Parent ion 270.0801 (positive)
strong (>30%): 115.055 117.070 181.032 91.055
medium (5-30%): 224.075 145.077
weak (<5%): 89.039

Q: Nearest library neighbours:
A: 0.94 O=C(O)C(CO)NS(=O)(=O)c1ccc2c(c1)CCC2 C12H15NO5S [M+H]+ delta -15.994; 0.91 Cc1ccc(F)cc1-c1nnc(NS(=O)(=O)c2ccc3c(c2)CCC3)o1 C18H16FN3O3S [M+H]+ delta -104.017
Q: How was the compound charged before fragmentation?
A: [M+H]+
Q: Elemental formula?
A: C12H15NO4S
Q: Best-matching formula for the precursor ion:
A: C12H16NO4S+
Q: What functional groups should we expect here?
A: carboxylic acid; sulfonamide; benzene ring
Q: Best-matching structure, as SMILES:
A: CN(CC(=O)O)S(=O)(=O)c1ccc2c(c1)CCC2
Q: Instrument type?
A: Bruker timsTOF Pro 2
Q: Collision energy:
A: 20/40/60 eV combined
